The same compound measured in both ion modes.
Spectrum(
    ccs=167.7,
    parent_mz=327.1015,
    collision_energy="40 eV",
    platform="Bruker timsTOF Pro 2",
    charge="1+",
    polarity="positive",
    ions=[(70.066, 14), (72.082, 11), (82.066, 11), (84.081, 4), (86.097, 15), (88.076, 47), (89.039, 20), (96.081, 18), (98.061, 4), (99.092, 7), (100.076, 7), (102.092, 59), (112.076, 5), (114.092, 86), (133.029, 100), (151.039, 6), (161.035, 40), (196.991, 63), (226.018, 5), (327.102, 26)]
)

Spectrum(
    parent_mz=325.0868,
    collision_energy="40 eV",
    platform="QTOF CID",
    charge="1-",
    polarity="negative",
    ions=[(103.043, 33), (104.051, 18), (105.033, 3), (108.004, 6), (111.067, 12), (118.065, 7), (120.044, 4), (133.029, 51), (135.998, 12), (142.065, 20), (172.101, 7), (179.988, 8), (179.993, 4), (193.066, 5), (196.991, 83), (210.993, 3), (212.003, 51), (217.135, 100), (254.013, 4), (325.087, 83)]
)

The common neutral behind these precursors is 326.0942 from 327.1015 as [M+H]+, 326.0941 from 325.0868 as [M-H]-.
FORMULA	C14H18N2O5S
FRAGMENTS	from the [M+H]+ precursor, 196.991 C8H5O4S+; 133.029 C8H5O2+; 114.092 C6H12NO+; 102.092 C5H12NO+; 88.076 C4H10NO+
NAME	N-[(4-methylmorpholin-2-yl)methyl]-3-oxo-1,3-dihydro-2-benzofuran-5-sulfonamide
SMILES	CN1CCOC(CNS(=O)(=O)c2ccc3c(c2)C(=O)OC3)C1
